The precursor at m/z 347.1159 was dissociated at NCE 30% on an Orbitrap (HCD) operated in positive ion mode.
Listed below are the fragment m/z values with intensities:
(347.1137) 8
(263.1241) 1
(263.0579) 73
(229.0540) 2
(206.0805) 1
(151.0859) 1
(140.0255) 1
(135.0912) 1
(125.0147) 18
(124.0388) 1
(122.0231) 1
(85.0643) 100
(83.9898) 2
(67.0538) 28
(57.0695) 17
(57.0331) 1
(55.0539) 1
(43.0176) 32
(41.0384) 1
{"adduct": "[M+H]+", "neutral_mass": "346.1084", "precursor_ion": "C18H20ClN2O3+", "fragments": "263.0579 C13H12ClN2O2+; 125.0147 C7H6Cl+; 85.0643 C5H9O+; 67.0538 C5H7+; 43.0176 C2H3O+", "diagnostic_ions": "125.0147 = chlorobenzyl; 57.0695 = butyl cation", "formula": "C18H19ClN2O3", "rdbe": "10", "groups": "amide, benzene ring, pyridine, aryl chloride", "smiles": "O=C(NCc1ccc(Cl)cc1)c1ccc(OCC2CCCO2)nc1"}
